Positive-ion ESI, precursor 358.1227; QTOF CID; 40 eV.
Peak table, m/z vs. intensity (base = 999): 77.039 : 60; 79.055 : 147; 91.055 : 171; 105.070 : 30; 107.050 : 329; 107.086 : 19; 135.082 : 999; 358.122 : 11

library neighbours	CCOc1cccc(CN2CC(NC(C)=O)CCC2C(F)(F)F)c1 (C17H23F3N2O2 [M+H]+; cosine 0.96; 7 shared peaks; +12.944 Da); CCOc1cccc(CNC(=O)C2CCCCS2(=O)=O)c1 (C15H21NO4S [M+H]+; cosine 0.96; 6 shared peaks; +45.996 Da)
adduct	[M+H]+
formula	C18H19N3O3S
groups	sulfone; benzene ring; pyrimidine
smiles	C(C)Oc1cccc(CNc2ncnc3ccc(S(C)(=O)=O)cc23)c1
